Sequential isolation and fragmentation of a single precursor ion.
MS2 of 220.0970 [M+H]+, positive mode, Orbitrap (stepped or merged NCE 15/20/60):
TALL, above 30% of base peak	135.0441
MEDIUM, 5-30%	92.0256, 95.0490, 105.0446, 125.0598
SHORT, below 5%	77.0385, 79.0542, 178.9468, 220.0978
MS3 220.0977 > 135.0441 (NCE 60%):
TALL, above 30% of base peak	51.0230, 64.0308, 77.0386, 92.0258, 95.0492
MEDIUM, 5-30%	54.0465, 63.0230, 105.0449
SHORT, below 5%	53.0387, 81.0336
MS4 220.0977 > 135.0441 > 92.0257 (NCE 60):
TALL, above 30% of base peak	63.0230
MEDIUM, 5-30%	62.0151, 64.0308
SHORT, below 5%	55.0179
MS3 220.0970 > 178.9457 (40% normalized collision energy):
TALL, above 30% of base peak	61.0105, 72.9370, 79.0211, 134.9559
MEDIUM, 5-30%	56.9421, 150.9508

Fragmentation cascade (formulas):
C12H14NO3+ -(C4H7NO)-> C8H7O2+ -(C2H3O)-> C6H4O+
formula	C12H13NO3
class	Benzoic acids and derivatives
smiles	COc1ccc(C(=O)N2CCCC2=O)cc1
name	aniracetam
